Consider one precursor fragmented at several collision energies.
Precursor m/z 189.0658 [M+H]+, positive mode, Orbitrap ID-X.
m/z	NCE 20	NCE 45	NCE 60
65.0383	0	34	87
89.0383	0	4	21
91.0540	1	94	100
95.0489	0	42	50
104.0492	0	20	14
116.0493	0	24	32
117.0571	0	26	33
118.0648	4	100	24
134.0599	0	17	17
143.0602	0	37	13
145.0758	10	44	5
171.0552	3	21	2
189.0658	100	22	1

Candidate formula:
C10H8N2O2
Putative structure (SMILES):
O=C(O)c1cccc(-n2cccn2)c1
What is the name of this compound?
3-(1H-pyrazol-1-yl)benzoic acid
